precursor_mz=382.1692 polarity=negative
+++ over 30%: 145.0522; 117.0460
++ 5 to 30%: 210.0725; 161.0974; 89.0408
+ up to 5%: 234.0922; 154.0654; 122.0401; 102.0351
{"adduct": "[M-H]-", "neutral_mass": "383.1758", "formula": "C20H22FN5O2", "smiles": "COCc1cc(F)ccc1NC(=O)C(C(C)C)n1nnc(-c2ccccc2)n1", "instrument": "Bruker timsTOF Pro 2", "collision_energy": "40 eV", "ccs": "193.8"}
